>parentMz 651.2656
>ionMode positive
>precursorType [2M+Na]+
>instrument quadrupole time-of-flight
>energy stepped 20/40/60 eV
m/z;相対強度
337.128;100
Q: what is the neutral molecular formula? C16H18N4O3. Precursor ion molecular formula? C32H36N8NaO6+.
